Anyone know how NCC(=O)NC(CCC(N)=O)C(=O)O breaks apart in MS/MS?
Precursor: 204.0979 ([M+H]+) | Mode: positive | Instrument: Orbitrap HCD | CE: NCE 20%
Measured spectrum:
75.055	26	C2H7N2O+
84.044	13	C4H6NO+
101.071	3	C4H9N2O+
129.066	6	C5H9N2O2+
130.050	100	C5H8NO3+
141.066	5	C6H9N2O2+
147.076	21	C5H11N2O3+
152.034	6	C7H6NO3+
169.061	7	C7H9N2O3+
170.045	86	C7H8NO4+
187.071	15	C7H11N2O4+
204.098	2	C7H14N3O4+
